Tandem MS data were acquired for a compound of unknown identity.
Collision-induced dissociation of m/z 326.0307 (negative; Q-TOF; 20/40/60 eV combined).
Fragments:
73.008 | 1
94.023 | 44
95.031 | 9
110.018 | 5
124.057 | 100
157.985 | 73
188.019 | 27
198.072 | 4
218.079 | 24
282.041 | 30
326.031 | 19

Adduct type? [M-H]-. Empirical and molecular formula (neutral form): C14H11F2NO4S. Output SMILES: CN(c1ccccc1F)S(=O)(=O)c1cc(C(=O)O)ccc1F. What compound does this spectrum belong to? 4-fluoro-3-[(2-fluorophenyl)(methyl)sulfamoyl]benzoic acid.
